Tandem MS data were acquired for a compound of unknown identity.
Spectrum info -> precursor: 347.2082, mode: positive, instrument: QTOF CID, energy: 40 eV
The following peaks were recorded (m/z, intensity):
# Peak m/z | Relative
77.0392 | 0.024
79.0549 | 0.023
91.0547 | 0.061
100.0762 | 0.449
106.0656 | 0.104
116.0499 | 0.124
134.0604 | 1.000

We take [M+H]+, so the intact neutral weighs 347.2082 - 1.0073 = 346.2009 Da.
Of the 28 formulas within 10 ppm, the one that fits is C18H26N4O3 (+1.3 ppm, RDBE 8).
Assign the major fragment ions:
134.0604 C8H8NO+, loss of C10H19N3O2
116.0499 C8H6N+, loss of C10H21N3O3
106.0656 C7H8N+, loss of C11H19N3O3
100.0762 C5H10NO+, loss of C13H17N3O2; methylene-morpholinium
91.0547 C7H7+, loss of C11H20N4O3
Note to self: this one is CNc1ccccc1C(=O)N1CCN(C(=O)CN2CCOCC2)CC1, C18H26N4O3.
